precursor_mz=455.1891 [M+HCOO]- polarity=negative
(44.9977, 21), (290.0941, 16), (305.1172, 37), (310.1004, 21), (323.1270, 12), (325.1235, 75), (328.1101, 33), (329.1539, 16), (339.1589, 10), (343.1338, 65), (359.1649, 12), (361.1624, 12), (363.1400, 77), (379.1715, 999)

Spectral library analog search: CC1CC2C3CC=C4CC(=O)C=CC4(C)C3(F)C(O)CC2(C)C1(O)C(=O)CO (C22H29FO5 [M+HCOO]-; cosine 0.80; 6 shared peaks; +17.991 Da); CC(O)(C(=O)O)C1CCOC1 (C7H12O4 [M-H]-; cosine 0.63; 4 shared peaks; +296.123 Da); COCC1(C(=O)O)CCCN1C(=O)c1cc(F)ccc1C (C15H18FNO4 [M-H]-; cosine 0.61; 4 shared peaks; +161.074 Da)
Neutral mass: 410.1905
What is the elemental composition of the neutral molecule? C22H28F2O5
Elucidated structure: CC1CC2C3CC(F)C4=CC(=O)C=CC4(C)C3(F)C(O)CC2(C)C1(O)C(=O)CO
Instrument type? Orbitrap ID-X
Energy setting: NCE 30%
